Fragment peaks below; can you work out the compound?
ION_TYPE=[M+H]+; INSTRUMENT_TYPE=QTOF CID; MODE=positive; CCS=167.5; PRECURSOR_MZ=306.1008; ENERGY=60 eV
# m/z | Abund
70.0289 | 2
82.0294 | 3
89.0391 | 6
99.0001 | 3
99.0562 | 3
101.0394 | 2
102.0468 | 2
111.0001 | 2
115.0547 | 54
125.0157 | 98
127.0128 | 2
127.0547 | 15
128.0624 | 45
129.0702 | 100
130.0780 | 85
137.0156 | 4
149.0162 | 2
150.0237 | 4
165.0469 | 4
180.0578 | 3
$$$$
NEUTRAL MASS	305.0931
FRAGMENTS	165.0469 C10H10Cl+, 130.0780 C10H10+, 129.0702 C10H9+, 128.0624 C10H8+, 127.0547 C10H7+, 125.0157 C7H6Cl+, 115.0547 C9H7+, 89.0391 C7H5+
DIAGNOSTIC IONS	125.0157 = chlorobenzyl
FORMULA	C15H16ClN3O2
RDBE	9
SMILES	C1CCC(c2cccc(Cl)c2)N1C(=O)NCc1ccon1
NAME	2-(3-chlorophenyl)-N-[(1,2-oxazol-3-yl)methyl]pyrrolidine-1-carboxamide
